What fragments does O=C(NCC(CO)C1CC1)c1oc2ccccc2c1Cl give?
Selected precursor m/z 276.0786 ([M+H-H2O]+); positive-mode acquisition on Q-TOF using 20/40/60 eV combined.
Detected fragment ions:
strong (>30%): 123.0002 [C7H4Cl+] 178.9898 [C9H4ClO2+]
medium (5-30%): 77.0390 [C6H5+] 79.0553 [C6H7+] 81.0698 [C6H9+] 196.0167 [C9H7ClNO2+] 208.0185 [C10H7ClNO2+] 276.0786 [C15H15ClNO2+]
weak (<5%): 201.0437
